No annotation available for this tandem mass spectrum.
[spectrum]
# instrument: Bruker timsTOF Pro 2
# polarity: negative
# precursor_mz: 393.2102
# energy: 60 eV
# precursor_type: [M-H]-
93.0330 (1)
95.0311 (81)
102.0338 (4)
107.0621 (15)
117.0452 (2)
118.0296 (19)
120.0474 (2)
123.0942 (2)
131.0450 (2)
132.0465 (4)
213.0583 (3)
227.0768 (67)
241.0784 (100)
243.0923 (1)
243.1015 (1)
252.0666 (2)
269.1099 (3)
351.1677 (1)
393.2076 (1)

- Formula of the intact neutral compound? C23H27FN4O
- SMILES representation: c1cc(CNC(C)c2cnn(C(C)C)c2C)ccc1NC(=O)c1ccc(F)cc1
